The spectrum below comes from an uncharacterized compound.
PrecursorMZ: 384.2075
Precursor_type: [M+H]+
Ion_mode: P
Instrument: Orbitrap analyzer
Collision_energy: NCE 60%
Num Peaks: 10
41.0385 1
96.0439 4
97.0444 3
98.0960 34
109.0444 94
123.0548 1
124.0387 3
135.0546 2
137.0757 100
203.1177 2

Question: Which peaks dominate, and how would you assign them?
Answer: 137.0757 C9H10F+; 109.0444 C7H6F+; 98.0960 C6H12N+; 96.0439 C5H6NO+
Question: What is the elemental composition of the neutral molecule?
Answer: C22H26FN3O2
Question: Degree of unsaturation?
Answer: 11
Question: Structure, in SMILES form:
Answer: CC(C)(C(=O)N1CCC(CNC(=O)c2ccccn2)CC1)c1ccc(F)cc1
